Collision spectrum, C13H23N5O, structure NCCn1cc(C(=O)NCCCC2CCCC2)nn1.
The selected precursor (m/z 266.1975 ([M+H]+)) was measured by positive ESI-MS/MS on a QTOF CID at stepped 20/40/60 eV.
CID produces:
strong (>30%): 111.056
medium (5-30%): 83.062 128.144 195.150 223.156 266.199
weak (<5%): 71.062 111.118
